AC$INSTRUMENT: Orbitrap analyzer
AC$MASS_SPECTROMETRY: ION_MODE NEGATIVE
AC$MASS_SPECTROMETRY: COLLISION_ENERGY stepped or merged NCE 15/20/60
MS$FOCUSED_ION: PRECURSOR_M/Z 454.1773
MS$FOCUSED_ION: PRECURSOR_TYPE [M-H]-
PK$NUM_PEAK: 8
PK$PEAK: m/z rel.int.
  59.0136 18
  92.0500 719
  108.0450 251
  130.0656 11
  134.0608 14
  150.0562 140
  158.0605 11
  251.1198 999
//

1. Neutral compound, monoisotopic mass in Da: 455.1845
2. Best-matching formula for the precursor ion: C27H24N3O4-
3. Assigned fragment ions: 251.1198 C16H15N2O-, 150.0562 C8H8NO2-, 108.0450 C6H6NO-, 92.0500 C6H6N-
4. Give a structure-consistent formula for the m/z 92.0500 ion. C6H6N-
5. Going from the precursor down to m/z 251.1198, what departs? C11H9NO3
6. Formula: C27H25N3O4
7. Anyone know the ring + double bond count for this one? 17
8. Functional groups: amide, benzene ring
9. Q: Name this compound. 1-(4-acetyl-3,4-dihydro-2H-1,4-benzoxazine-2-carbonyl)-N-phenyl-1,2,3,4-tetrahydroquinoline-2-carboxamide
10. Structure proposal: CC(=O)N1CC(C(=O)N2c3ccccc3CCC2C(=O)Nc2ccccc2)Oc2ccccc21
